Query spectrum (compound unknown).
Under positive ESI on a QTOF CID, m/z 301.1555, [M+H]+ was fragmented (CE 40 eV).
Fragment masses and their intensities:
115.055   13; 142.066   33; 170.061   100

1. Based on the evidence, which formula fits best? C17H20N2O3
2. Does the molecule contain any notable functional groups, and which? ester, amide, methoxy, benzene ring, pyridine
3. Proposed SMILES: COC(=O)C(C)(C)N(C)C(=O)c1cccc2ccc(C)nc12
